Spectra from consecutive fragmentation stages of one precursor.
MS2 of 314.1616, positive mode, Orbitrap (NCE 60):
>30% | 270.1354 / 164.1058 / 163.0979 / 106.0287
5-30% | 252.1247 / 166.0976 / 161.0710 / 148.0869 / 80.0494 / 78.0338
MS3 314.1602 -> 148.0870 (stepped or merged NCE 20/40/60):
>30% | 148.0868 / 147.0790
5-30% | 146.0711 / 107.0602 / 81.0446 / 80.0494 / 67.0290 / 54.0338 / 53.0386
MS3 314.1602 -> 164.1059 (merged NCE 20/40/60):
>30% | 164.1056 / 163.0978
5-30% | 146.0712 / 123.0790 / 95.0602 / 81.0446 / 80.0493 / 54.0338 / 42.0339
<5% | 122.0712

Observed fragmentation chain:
C16H20N5O2+ -(C8H10N2O2)-> C8H10N3+
C16H20N5O2+ -(C8H8NO2)-> C8H12N4+
1. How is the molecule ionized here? [M+H]+
2. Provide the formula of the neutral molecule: C16H19N5O2
3. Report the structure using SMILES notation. Cc1nc(N2CCOCC2)nc(C)c1NC(=O)c1ccncc1
